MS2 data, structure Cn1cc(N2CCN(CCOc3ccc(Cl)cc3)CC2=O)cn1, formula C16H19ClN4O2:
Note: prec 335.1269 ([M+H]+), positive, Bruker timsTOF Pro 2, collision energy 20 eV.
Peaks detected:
122.0716; 4 | 124.0873; 35 | 136.0876; 5 | 138.1030; 22 | 179.1294; 9 | 198.0684; 31 | 307.1323; 100 | 335.1274; 46
